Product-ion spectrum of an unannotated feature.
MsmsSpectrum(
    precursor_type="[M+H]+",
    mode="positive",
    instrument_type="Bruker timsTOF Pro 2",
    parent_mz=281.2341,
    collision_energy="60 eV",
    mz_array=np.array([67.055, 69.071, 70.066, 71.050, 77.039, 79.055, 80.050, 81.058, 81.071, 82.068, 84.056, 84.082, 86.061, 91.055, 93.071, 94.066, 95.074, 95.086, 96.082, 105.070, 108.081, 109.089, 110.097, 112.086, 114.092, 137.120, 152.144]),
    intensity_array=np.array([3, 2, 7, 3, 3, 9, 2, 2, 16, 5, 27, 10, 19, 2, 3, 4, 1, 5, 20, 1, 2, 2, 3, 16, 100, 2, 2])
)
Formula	C15H28N4O
Smiles	CCn1c(C)nnc1CN1CCCC1(CO)CC(C)C
